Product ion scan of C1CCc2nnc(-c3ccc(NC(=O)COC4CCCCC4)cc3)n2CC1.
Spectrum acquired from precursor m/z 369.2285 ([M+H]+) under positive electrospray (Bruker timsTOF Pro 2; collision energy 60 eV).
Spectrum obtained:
strong (30-100%): m/z 186.0904	199.0984	241.1452
medium (5-30%): m/z 131.0614	185.0830	229.1456	232.0961	287.1514
Ion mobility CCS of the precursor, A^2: 205.8
